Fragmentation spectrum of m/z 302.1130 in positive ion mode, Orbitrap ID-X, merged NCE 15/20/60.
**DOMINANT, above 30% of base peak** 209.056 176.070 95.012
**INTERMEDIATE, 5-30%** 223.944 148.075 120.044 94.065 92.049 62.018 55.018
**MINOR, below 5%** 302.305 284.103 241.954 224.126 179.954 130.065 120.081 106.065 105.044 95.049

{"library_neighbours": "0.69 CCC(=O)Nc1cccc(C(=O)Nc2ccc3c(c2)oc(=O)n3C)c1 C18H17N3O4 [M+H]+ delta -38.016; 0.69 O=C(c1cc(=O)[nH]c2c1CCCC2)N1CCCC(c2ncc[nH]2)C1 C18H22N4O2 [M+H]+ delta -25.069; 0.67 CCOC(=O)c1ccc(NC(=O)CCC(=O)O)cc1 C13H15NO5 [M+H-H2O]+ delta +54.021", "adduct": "[M+H]+", "formula": "C15H15N3O4", "fragments": "209.056 C9H9N2O4+, 176.070 C10H10NO2+, 148.075 C9H10NO+, 120.044 C7H6NO+, 95.012 C5H3O2+", "smiles": "C(=O)(CCC(=O)NNC(=O)c1ccco1)Nc1ccccc1"}
